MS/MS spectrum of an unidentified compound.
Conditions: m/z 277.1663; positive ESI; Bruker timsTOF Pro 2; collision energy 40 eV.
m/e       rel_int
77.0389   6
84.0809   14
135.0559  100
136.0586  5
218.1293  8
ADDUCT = [M+H]+
FORMULA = C14H20N4O2
SMILES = NC(=O)CC1CCCCN1C(=O)c1cc(C2CC2)[nH]n1
